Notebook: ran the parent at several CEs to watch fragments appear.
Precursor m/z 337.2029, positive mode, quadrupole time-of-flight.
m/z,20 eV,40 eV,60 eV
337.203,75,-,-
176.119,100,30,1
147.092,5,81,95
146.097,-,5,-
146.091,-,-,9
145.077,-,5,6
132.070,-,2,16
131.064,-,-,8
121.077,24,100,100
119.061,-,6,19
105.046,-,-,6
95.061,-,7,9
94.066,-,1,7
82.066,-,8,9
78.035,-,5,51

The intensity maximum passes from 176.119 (C10H14N3+) at low energy to 121.077 (C7H9N2+) at high energy.
Ion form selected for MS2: [M+H]+
Key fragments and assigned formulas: 176.119 C10H14N3+; 147.092 C9H11N2+; 132.070 C8H8N2+; 121.077 C7H9N2+; 119.061 C7H7N2+; 78.035 C5H4N+
From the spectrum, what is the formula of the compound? C20H24N4O
Enter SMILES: c1ccc(N2CCN(CC(=O)N3CCCc4ccccc43)CC2)nc1
